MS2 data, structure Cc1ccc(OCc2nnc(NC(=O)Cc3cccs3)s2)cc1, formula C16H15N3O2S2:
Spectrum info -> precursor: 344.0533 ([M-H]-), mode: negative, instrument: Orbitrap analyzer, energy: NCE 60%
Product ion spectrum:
57.9755 = 31; 107.0503 = 100 = C7H7O-; 113.0054 = 23 = C3H3N3S-; 122.9910 = 10 = C6H3OS-; 151.0225 = 5; 165.0129 = 33
